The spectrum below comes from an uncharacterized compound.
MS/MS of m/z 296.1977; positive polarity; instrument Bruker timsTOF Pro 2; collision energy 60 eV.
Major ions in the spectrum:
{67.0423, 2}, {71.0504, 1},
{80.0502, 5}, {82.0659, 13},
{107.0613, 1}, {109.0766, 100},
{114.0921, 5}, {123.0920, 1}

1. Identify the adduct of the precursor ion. [M+H]+
2. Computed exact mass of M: 295.1896
3. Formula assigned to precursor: C15H26N3O3+
4. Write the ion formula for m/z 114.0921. C6H12NO+
5. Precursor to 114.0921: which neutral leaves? C9H14N2O2
6. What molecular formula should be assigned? C15H25N3O3
7. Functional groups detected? amide, methoxy, pyrrolidine, pyrazole
8. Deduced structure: C(=O)(CCc1cnn(C)c1C)N1CC(OC)CC1COC
